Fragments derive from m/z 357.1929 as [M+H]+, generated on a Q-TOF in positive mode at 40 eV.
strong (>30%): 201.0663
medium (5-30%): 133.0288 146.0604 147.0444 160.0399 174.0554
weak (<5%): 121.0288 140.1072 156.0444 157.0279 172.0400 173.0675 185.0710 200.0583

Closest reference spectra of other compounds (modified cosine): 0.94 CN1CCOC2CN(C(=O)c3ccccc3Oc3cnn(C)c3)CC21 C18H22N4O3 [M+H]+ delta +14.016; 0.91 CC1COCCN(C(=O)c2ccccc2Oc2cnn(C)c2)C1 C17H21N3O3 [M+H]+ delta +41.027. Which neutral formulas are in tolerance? C14H27F3N4OS (-0.4 ppm), C19H24N4O3 (+2.2 ppm), C16H31ClF2N2S (-2.3 ppm), C11H29ClN8OS (-4.9 ppm); 50 CHNOPSFCl formulas within 10 ppm. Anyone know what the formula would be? C19H24N4O3. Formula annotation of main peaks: 201.0663 C11H9N2O2+, 174.0554 C10H8NO2+, 147.0444 C9H7O2+, 146.0604 C9H8NO+, 133.0288 C8H5O2+. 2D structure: Cn1cc(Oc2ccccc2C(=O)NCC2CN(C3CC3)CCO2)cn1. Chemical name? N-[(4-cyclopropylmorpholin-2-yl)methyl]-2-[(1-methyl-1H-pyrazol-4-yl)oxy]benzamide.
